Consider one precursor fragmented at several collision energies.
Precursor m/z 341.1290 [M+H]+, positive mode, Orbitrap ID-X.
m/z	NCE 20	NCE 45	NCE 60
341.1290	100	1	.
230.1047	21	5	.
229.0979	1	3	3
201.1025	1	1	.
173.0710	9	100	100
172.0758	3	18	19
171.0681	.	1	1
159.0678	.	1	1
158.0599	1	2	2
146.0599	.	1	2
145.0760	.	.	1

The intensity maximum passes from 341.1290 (C19H18FN2O3+) at low energy to 173.0710 (C10H9N2O+) at high energy.
What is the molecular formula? C19H17FN2O3
Proposed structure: n1cc(CNC(=O)C(C)Oc2ccccc2F)cc(-c2ccco2)c1
